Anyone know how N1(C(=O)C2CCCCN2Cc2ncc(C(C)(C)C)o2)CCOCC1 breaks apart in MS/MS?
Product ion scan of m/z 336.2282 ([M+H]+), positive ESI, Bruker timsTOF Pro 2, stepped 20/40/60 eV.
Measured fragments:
strong (>30%): 96.0814 [C6H10N+] 221.1655 [C13H21N2O+]
medium (5-30%): 100.0762 [C5H10NO+] 138.0918 [C8H12NO+] 336.2291 [C18H30N3O3+]
weak (<5%): 79.0549 [C6H7+] 81.0579 [C5H7N+] 94.0657 [C6H8N+] 211.1447 [C11H19N2O2+]
CCS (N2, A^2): 186.0
